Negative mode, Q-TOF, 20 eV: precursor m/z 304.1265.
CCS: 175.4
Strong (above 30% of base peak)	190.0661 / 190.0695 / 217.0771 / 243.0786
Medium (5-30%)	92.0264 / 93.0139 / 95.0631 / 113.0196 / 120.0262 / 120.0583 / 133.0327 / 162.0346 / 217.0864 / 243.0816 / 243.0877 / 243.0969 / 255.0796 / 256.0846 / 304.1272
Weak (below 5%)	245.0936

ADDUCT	[M-H]-
FORMULA	C16H17F2N3O
FRAGMENTS	243.0816 C13H10FN3O-; 190.0695 C11H9FNO-; 113.0196 C6H3F2-
SMILES	CCn1cc(C(=O)NC(c2cc(F)ccc2F)C2CC2)cn1
